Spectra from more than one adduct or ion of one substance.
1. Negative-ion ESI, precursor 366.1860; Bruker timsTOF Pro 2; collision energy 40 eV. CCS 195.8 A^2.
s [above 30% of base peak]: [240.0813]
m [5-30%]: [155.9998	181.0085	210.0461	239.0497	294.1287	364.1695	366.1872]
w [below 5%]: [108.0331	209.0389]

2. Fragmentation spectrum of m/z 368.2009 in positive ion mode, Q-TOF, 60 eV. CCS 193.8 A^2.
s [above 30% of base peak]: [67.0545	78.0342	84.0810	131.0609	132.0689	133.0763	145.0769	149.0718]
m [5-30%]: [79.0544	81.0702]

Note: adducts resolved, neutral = 367.1933 from 366.1860 as [M-H]-, 367.1936 from 368.2009 as [M+H]+.
FORMULA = C18H29N3O3S
FRAGMENTS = from the [M+H]+ precursor, 145.0769 C9H9N2+; 84.0810 C5H10N+; 81.0702 C6H9+; 78.0342 C5H4N+; 67.0545 C5H7+
SMILES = CC(C)C(O)C1(CNc2ccc(S(=O)(=O)N3CCCCC3)cn2)CC1
